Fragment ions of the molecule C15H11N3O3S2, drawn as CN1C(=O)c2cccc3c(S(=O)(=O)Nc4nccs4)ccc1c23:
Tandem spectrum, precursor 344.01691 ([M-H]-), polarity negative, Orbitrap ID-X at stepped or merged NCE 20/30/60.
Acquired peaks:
<pre>
97.99374   75
182.06018   467
183.03159   20
198.05497   65
200.07067   919
226.04981   28
246.02181   1000
246.06746   37
280.05403   75
344.01585   905
</pre>
